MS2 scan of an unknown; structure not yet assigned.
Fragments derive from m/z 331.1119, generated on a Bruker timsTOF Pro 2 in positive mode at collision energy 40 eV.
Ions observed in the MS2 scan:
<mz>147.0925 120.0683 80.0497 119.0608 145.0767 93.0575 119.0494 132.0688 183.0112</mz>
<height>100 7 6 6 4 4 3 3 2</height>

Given [M+H]+, one obtains M = 331.1119 - 1.0073 = 330.1046 Da.
Mass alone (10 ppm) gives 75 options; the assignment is C17H18N2O3S, error +2.5 ppm, RDBE 10.
Subformula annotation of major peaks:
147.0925 C9H11N2+, loss of C8H8O3S
145.0767 C9H9N2+, loss of C8H10O3S
120.0683 C7H8N2+, loss of C10H11O3S
119.0608 C7H7N2+, loss of C10H12O3S
80.0497 C5H6N+, loss of C12H13NO3S
Proposed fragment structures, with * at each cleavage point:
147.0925 *N1CCCC1c1ccncc1
145.0767 *N1CCCC1c1ccncc1
80.0497 *c1ccncc1
Final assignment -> 4-[1-(2,3-dihydro-1-benzofuran-5-sulfonyl)pyrrolidin-2-yl]pyridine, C17H18N2O3S, c12cc(S(=O)(=O)N3CCCC3c3ccncc3)ccc1OCC2
